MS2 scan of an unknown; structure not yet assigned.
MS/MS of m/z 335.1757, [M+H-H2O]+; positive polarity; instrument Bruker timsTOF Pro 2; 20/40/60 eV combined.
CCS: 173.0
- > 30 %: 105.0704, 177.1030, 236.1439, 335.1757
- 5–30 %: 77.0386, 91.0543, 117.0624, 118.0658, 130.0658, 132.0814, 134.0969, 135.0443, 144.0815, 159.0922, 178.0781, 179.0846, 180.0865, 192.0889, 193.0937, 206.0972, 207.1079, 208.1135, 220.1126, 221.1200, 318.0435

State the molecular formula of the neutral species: C21H24N2O3. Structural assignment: CCc1ccccc1N1CC(C(=O)NCc2cccc(CO)c2)CC1=O.
